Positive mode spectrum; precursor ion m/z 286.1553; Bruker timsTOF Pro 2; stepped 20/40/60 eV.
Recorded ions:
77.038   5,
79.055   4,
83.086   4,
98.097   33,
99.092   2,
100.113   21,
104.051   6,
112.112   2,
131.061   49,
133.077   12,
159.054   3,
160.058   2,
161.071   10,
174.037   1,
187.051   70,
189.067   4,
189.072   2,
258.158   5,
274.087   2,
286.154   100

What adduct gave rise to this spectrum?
[M+H]+
Give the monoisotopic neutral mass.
285.1477
Parent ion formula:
C16H20N3O2+
Formula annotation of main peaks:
187.051 C10H7N2O2+; 131.061 C8H7N2+; 98.097 C6H12N+
Can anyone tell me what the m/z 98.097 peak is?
C6H12N+
Anyone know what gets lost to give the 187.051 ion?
C6H13N
Characteristic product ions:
77.038 = phenyl
Formula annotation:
C16H19N3O2
Ring/double-bond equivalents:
9
Which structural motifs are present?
amide, benzene ring
Structure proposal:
O=C(Cn1c(=O)cnc2ccccc21)N1CCCCCC1
